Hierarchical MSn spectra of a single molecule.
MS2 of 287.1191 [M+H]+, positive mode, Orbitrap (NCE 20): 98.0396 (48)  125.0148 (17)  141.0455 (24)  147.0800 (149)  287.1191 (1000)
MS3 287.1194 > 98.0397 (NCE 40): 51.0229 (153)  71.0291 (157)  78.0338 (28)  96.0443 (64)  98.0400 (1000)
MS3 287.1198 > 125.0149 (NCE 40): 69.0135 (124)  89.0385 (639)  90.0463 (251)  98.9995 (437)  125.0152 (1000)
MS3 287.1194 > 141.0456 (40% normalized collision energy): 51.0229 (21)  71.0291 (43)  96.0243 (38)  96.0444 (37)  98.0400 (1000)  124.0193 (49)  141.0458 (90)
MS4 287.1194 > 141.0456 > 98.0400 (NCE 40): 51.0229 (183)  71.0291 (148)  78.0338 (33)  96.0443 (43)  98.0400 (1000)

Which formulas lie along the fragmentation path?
C16H16FN2O2+ -(C11H11NO2)-> C5H5FN+
C16H16FN2O2+ -(C10H10O)-> C6H6FN2O+ -(CHNO)-> C5H5FN+
{"formula": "C16H15FN2O2", "smiles": "O=C(NC1CCc2ccccc2OC1)c1ccncc1F"}
